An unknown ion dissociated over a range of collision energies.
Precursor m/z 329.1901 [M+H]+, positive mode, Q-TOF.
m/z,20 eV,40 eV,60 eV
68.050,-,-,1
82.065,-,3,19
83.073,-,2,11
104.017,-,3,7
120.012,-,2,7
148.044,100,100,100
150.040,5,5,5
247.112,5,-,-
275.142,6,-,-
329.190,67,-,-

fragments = 148.044 C5H10NO2S+, 83.073 C5H9N+, 82.065 C5H8N+
formula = C16H28N2O3S
smiles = O=C(CN1CCS(=O)(=O)CC1)N(CC1CC1)C1CCCCC1
